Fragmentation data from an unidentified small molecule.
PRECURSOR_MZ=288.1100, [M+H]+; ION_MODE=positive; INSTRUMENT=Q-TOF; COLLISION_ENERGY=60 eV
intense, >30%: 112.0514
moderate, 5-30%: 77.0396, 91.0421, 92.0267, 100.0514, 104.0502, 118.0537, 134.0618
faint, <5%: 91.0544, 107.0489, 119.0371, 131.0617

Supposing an [M+H]+ ion, M works out to 288.1100 - 1.0073 = 287.1027 Da.
Candidates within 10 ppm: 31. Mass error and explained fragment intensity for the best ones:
C10H14FN5O4 -0.9 ppm, 100%
C11H18N3O4P -2.7 ppm, 100%
C13H13N5O3 +3.1 ppm, 100%
Equal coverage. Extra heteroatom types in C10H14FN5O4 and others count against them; C13H13N5O3 stands (+3.1 ppm, RDBE 10).
MS2 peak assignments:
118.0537 C7H6N2+, loss of C6H8N3O3
112.0514 C4H6N3O+, loss of C9H8N2O2
100.0514 C3H6N3O+, loss of C10H8N2O2
92.0267 C4H2N3+, loss of C9H12N2O3
91.0544 C7H7+, loss of C6H7N5O3
77.0396 C6H5+, loss of C7H9N5O3; phenyl
Give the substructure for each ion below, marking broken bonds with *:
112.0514 *Cn1ncn(C)c1=O
100.0514 *n1ncn(C)c1=O
77.0396 *c1cccc(*)c1
Confirmed: COc1cccc(-c2noc(Cn3ncn(C)c3=O)n2)c1 (C13H13N5O3).
